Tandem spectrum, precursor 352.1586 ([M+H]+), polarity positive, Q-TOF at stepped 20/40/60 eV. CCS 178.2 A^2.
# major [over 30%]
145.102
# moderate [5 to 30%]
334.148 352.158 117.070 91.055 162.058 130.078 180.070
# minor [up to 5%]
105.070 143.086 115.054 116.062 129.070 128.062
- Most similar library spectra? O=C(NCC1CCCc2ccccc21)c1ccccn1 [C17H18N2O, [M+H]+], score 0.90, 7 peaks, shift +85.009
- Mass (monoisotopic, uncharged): 351.1504
- Based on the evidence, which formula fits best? C18H25NO4S
- What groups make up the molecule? amide; sulfone; alcohol; benzene ring
- Enter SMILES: CC1(C(=O)NCC2(O)CCS(=O)(=O)CC2)CCc2ccccc2C1
